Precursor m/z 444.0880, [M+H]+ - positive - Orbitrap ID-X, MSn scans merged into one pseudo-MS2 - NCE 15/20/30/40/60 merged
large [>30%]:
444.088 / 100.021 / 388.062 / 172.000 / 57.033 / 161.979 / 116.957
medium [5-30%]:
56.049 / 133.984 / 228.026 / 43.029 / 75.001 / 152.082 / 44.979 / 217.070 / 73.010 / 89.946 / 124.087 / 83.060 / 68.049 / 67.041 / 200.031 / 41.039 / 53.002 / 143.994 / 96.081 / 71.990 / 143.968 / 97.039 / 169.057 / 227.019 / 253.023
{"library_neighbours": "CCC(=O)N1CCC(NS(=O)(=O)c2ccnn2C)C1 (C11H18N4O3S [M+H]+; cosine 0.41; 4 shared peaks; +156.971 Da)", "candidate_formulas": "C16H16F3N7OS2 (-0.6 ppm), C11H17ClF2N9O4P (+2.2 ppm), C26H10FN5O2 (-2.5 ppm), C10H27ClN5O6PS2 (-4.9 ppm); 147 CHNOPSFCl formulas within 5 ppm", "formula": "C16H16F3N7OS2", "precursor_ion": "C16H17F3N7OS2+", "fragments": "388.062 C13H13F3N7S2+, 228.026 C8H10N3OS2+, 217.070 C8H8F3N4+, 172.000 C5H6N3S2+, 116.957 C2HN2S2+, 68.049 C4H6N+, 57.033 C3H5O+, 56.049 C3H6N+", "rdbe": "11", "smiles": "CCC(=O)N(c1nnc(Sc2nn3c(C(F)(F)F)nnc3c(C)c2C)s1)C1CC1"}
